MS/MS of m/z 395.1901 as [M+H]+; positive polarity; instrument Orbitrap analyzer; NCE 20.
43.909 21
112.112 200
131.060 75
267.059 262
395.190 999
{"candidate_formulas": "C22H26N4OS (+0.2 ppm), C12H27N8O5P (-3.5 ppm), C13H27ClN8O4 (-3.9 ppm), C20H31N2O2PS (-4.0 ppm); 52 CHNOPSFCl formulas within 5 ppm", "formula": "C22H26N4OS", "groups": "amide, tertiary amine, thioether, benzene ring, pyridine, piperidine, imidazole", "smiles": "C(NC(=O)c1ccccc1SCc1cn2ccccc2n1)C1CCN(C)CC1"}
